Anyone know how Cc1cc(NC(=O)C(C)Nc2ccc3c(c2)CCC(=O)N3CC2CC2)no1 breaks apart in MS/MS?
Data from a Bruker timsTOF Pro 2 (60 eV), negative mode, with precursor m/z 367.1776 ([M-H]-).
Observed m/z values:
# Medium, 5–30 %
198.0678 [C11H8N3O-], 96.0325 [C4H4N2O-], 185.0598 [C12H9O2-], 240.0790 [C13H10N3O2-], 171.0569 [C10H7N2O-], 160.0644 [C9H8N2O-], 159.0682, 240.1160 [C14H14N3O-], 82.0295 [C4H4NO-], 187.0879 [C11H11N2O-], 184.0638 [C11H8N2O-], 254.0821, 145.0536
# Tall, > 30 %
97.0413 [C4H5N2O-], 173.0722 [C10H9N2O-], 82.0172 [C3H2N2O-]
Collision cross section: 205.3
